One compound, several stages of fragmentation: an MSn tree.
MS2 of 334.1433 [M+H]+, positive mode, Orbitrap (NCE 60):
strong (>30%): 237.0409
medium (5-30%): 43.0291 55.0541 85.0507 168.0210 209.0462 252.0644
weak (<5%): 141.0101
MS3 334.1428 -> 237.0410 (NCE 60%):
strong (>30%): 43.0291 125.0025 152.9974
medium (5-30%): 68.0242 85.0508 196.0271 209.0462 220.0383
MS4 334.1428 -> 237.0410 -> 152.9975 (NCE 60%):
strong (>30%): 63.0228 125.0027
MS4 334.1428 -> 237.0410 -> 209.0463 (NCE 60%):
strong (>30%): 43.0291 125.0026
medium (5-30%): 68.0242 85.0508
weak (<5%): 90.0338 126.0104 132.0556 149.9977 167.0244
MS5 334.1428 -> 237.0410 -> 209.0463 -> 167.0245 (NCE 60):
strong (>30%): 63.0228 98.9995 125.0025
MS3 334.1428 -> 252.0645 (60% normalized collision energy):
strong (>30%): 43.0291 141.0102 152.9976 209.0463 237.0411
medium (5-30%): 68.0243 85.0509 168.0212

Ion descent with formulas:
C16H21ClN5O+ -(C7H13)-> C9H8ClN5O+ -(CO)-> C8H8ClN5+ -(CH2N2)-> C7H6ClN3+
C16H21ClN5O+ -(C6H10)-> C10H11ClN5O+
FORMULA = C16H20ClN5O
SMILES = COc1ccc(Cl)cc1-c1nc(N)nc(NC2CCCCC2)n1
